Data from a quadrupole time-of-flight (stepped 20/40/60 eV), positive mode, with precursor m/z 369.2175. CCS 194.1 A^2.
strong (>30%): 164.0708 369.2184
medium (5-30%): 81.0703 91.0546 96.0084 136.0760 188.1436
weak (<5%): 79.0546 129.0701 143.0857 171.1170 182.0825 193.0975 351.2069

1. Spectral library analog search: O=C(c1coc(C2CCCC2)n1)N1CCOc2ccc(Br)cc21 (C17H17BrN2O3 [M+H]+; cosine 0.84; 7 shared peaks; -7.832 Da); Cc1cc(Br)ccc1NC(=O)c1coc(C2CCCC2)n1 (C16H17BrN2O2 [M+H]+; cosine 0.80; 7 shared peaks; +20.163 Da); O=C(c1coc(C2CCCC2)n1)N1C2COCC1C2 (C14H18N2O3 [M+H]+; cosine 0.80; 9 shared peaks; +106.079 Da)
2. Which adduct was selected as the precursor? [M+H]+
3. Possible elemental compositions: C22H28N2O3 (+0.6 ppm), C20H30F2N2S (+1.2 ppm), C17H29ClN6O (+3.0 ppm); 46 CHNOPSFCl formulas within 10 ppm
4. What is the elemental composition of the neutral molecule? C22H28N2O3
5. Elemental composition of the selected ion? C22H29N2O3+
6. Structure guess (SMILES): O=C(c1coc(C2CCCC2)n1)N1CCC(CO)(Cc2ccccc2)CC1
7. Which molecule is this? [4-benzyl-1-(2-cyclopentyl-1,3-oxazole-4-carbonyl)piperidin-4-yl]methanol
